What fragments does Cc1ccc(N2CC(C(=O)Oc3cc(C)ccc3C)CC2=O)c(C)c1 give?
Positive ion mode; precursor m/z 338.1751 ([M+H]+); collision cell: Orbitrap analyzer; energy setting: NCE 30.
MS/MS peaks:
• 122.0598 / 3
• 123.0803 / 8 C8H11O+
• 134.0964 / 100 C9H12N+
• 146.0600 / 9 C9H8NO+
• 160.0757 / 3 C10H10NO+
• 188.1070 / 47 C12H14NO+
• 216.1021 / 12 C13H14NO2+
• 338.1754 / 34 C21H24NO3+
